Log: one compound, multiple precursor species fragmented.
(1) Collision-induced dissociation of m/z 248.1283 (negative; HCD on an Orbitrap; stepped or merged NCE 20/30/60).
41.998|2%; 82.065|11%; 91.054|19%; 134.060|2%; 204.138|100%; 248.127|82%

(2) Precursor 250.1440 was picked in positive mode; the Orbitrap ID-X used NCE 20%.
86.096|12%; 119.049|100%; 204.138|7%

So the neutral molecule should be 249.1356 from 248.1283 as [M-H]-, 249.1367 from 250.1440 as [M+H]+.
{"formula": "C14H19NO3", "fragments": "from the [M+H]+ precursor, 204.138 C13H18NO+; 119.049 C8H7O+; 86.096 C5H12N+", "smiles": "Cc1cccc(C(=O)NC(CC(C)C)C(=O)O)c1"}
